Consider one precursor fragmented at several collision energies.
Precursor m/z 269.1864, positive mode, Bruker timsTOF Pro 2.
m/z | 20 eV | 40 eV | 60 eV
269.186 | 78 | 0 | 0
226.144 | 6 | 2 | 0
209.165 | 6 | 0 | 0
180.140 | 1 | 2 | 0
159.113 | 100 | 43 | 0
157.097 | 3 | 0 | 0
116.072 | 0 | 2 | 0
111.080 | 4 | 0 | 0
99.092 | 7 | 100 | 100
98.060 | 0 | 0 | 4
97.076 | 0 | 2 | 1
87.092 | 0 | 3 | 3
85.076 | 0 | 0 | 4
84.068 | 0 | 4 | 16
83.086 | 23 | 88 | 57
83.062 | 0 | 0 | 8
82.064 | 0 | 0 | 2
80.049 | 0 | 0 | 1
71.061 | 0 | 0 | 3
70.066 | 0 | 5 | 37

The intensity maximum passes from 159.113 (C7H15N2O2+) at low energy to 99.092 (C5H11N2+) at high energy.
So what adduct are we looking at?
[M+H]+
Major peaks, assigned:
159.113 C7H15N2O2+, 99.092 C5H11N2+, 84.068 C4H8N2+, 83.086 C6H11+, 70.066 C4H8N+
What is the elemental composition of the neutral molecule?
C14H24N2O3
Please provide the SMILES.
O=C(O)CCN1CCN(C(=O)C2CCCCC2)CC1
